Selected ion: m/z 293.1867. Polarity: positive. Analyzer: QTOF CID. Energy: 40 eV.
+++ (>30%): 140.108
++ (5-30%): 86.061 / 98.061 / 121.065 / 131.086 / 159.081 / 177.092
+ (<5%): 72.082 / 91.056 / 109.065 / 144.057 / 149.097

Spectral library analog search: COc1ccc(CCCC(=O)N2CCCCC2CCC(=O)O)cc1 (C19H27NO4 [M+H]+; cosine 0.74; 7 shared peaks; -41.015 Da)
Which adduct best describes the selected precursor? [M+H]+
Identify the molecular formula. C16H24N2O3
Which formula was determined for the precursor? C16H25N2O3+
Assign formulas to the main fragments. 177.092 C11H13O2+; 159.081 C11H11O+; 140.108 C8H14NO+; 131.086 C10H11+; 121.065 C8H9O+
Substructures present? amide; benzene ring
Enter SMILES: Cc1ccccc1OCCCC(=O)NCC(C)(C)C(N)=O
